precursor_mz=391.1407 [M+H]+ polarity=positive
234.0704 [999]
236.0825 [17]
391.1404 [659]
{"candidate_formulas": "C21H24ClFN2S (+0.4 ppm), C18H19FN4O5 (-1.3 ppm), C19H20F2N4OS (+2.1 ppm), C21H21ClF2N2O (+6.1 ppm), C14H23N4O7P (+7.7 ppm); 143 CHNOPSFCl formulas within 10 ppm", "formula": "C19H20F2N4OS", "rdbe": "11", "smiles": "Cc1nn(C)c(=O)c(-c2nc(CN(C)Cc3c(F)cccc3F)cs2)c1C", "instrument": "Bruker timsTOF Pro 2", "collision_energy": "20 eV", "ccs": "186.6"}
